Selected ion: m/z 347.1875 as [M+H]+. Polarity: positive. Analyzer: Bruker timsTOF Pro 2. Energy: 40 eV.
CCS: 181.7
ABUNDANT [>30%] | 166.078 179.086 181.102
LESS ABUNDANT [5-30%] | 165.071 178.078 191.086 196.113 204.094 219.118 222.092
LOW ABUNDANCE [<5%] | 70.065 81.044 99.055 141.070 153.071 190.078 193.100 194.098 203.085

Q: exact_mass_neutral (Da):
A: 346.1794
Q: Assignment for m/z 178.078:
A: C14H10+
Q: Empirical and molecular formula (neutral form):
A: C21H22N4O
Q: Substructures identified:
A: urea, benzene ring, imidazole
Q: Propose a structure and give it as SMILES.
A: O=C(NCc1ccccc1-c1ccc(Cn2ccnc2)cc1)NC1CC1
